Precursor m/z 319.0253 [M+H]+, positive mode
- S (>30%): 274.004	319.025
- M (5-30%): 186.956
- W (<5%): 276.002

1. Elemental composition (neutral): C12H13BrF2N2O
2. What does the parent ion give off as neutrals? CH3NO (formamide (or NH3 + CO)) to 274.004
3. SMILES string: NC(=O)C1CC(F)CN1Cc1cc(Br)ccc1F
4. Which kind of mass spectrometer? Bruker timsTOF Pro 2
5. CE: 20 eV
6. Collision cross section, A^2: 158.5
